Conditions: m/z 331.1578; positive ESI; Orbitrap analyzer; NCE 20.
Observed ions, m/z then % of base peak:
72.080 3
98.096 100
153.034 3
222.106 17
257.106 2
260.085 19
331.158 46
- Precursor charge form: [M+H]+
- So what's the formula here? C17H22N4OS
- Detected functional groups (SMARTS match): tertiary amine, thioether, benzene ring, pyrrolidine
- Propose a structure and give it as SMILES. C1CCN(CCSc2nc(=O)c(Cc3ccccc3C)n[nH]2)C1
